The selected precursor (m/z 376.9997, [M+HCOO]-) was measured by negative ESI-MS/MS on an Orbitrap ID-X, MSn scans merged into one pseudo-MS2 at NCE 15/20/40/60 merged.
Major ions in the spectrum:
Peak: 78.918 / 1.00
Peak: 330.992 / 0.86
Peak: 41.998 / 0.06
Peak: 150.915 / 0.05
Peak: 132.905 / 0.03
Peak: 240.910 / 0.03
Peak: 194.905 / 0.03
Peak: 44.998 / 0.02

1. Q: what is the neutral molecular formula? C11H13BrN2O5
2. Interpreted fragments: 78.918 Br-; 41.998 CNO-
3. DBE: 6
4. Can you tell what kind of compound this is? Pyrimidine 2-deoxyribonucleosides
5. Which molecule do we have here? Brivudine
6. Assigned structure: c1c(C=CBr)c(=O)[nH]c(=O)n1C1CC(O)C(CO)O1
